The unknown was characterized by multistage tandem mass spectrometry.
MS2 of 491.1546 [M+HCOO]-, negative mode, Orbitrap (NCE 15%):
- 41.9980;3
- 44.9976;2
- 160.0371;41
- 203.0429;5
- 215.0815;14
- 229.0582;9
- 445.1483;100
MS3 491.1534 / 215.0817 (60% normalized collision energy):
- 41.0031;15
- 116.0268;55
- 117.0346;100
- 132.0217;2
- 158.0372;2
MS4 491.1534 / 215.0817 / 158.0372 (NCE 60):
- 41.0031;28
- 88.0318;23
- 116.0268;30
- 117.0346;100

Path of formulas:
C23H22F3N4O5-, minus C11H11F3N2O3 gives C12H11N2O2-
Formula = C22H21F3N4O3
Smiles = CCOc1ccc(-c2ccc(=O)n(CCNC(=O)Nc3ccc(C(F)(F)F)cc3)n2)cc1
